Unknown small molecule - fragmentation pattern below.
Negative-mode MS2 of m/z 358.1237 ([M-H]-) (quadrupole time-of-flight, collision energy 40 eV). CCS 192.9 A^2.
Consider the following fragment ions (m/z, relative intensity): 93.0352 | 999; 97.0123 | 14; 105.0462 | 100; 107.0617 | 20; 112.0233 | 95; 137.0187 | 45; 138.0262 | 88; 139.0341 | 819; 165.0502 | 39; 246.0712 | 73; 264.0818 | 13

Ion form [M-H]-; neutral M computed as 358.1237 + 1.0073 = 359.1310.
Note: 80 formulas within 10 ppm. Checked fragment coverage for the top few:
C11H21N9OS2 -0.2 ppm, 100%
C15H22FN3O4S -1.5 ppm, 100%
C18H21N3O3S +1.7 ppm, 100%
C13H22ClN7OS +4.1 ppm, 100%
Tie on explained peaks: C18H21N3O3S vs C11H21N9OS2. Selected C18H21N3O3S at +1.7 ppm, RDBE 10.
Product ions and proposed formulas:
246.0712 C12H12N3OS-, loss of C6H8O2
165.0502 C8H9N2S-, loss of C10H11NO3
139.0341 C6H7N2S-, loss of C12H13NO3
138.0262 C6H6N2S-, loss of C12H14NO3
137.0187 C6H5N2S-, loss of C12H15NO3
112.0233 C5H6NS-, loss of C13H14N2O3
105.0462 C6H5N2-, loss of C12H15NO3S
93.0352 C6H5O-, loss of C12H15N3O2S
Output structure O=C(CN1CC(O)C(Oc2ccccc2)C1)Nc1nc2c(s1)CCC2, formula C18H21N3O3S.
